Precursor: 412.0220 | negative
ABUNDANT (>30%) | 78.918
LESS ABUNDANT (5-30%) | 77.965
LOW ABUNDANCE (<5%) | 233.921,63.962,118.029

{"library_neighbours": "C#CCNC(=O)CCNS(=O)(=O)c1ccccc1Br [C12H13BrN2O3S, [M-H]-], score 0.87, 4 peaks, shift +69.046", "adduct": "[M-H]-", "neutral_mass": "413.0296", "formula": "C17H20BrNO4S", "smiles": "Cc1ccc(C(CNS(=O)(=O)c2ccccc2Br)OCCO)cc1", "instrument": "Orbitrap ID-X", "collision_energy": "NCE 60"}
